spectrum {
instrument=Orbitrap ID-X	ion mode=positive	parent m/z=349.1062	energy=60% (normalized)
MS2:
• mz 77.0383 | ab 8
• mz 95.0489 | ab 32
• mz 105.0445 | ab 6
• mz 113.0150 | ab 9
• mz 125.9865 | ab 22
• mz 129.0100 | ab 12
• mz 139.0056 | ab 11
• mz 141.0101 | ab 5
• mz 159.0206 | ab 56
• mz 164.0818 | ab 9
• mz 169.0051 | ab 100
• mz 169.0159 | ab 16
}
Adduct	[M+H]+
Candidate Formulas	C16H17ClN4O3 (0.0 ppm), C14H18F6OS (+1.9 ppm), C12H21ClF3N2O2P (+2.3 ppm); 53 CHNOPSFCl formulas within 5 ppm
Formula	C16H17ClN4O3
Fragments	169.0051 C8H6ClO2+, 164.0818 C8H10N3O+, 141.0101 C7H6ClO+, 129.0100 C6H6ClO+, 113.0150 C6H6Cl+, 77.0383 C6H5+
Diagnostic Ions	77.0383 = phenyl
Rdbe	10
Groups	amide; methoxy; benzene ring; pyrrolidine; pyrimidine; aryl chloride
Smiles	COc1cc(C(=O)NC2CCN(c3cc(=O)[nH]cn3)C2)ccc1Cl
